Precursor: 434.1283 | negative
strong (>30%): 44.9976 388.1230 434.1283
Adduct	[M+HCOO]-
Formula	C20H21ClFN3O2
Precursor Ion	C21H22ClFN3O4-
Smiles	O=C(NCc1ccc(Cl)cc1)NCC1CC(=O)N(Cc2ccc(F)cc2)C1
Instrument	Orbitrap ID-X
Collision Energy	15% (normalized)
